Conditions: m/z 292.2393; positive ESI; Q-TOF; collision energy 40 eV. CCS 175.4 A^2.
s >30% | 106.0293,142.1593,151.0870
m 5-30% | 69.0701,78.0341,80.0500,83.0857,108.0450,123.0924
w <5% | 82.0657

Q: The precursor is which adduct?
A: [M+H]+
Q: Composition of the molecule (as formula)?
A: C17H29N3O
Q: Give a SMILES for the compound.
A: CCC(C)(C)C1CCCN1Cc1ccc(C(=O)N(C)C)[nH]1
